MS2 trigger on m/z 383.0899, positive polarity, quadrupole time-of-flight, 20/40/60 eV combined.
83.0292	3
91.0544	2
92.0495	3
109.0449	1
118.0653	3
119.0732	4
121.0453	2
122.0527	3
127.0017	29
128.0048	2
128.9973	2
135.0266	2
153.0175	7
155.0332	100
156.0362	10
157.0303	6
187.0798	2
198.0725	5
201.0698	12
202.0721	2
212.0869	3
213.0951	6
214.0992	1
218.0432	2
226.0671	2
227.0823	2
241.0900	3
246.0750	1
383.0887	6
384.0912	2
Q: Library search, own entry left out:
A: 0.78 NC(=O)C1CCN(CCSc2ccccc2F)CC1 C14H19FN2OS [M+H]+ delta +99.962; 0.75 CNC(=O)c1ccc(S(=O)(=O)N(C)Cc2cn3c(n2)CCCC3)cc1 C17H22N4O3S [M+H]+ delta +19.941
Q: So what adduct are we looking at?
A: [M+H]+
Q: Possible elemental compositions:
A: C17H19FN2O3S2 (+1.3 ppm), C10H8F6N10 (-3.0 ppm), C9H15F5N6O3S (-5.3 ppm), C17H11F5N4O (-7.0 ppm), C15H18F3O6P (+8.7 ppm); 185 CHNOPSFCl formulas within 10 ppm
Q: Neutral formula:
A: C17H19FN2O3S2
Q: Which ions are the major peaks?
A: 155.0332 C8H8FS+; 153.0175 C8H6FS+; 127.0017 C6H4FS+; 119.0732 C8H9N+
Q: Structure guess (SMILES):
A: CC(Sc1ccccc1F)C(=O)Nc1cccc(S(=O)(=O)N(C)C)c1
